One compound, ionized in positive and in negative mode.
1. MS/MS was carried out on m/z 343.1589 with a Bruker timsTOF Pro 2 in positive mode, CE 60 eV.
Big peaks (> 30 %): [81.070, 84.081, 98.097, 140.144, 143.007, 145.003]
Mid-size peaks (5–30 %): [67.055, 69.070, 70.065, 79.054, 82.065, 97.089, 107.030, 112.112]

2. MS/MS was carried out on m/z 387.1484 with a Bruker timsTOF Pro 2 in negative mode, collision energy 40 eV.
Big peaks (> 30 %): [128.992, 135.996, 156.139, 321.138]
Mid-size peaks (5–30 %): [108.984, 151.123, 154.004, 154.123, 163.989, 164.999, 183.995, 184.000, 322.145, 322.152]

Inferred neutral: 342.1516 from 343.1589 as [M+H]+, 342.1502 from 387.1484 as [M+HCOO]-
{"formula": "C17H24ClFN2O2", "fragments": "from the [M+H]+ precursor, 143.007 C7H5ClF+; 140.144 C9H18N+; 98.097 C6H12N+; 84.081 C5H10N+; 81.070 C6H9+", "smiles": "CC(C)C1(CO)CCCN(C(=O)NCc2ccc(Cl)cc2F)C1"}
